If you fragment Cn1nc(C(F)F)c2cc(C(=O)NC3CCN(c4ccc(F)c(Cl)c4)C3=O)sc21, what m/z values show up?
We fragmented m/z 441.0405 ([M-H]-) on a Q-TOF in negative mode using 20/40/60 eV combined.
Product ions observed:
BIG PEAKS: m/z 94.009 187.015 197.029 254.022 441.035
SMALL PEAKS: m/z 47.002 120.004 144.015 223.079 332.941
Ion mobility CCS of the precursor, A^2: 212.4
